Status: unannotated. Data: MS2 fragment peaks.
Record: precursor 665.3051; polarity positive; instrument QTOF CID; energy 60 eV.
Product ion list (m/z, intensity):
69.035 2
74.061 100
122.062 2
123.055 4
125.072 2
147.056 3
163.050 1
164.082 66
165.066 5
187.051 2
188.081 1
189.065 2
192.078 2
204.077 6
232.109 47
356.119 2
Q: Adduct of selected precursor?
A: [2M+H]+
Q: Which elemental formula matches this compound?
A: C16H20N4O4
Q: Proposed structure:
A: COCC(N)C(=O)Nc1ccc(OCc2noc(C3CC3)n2)cc1
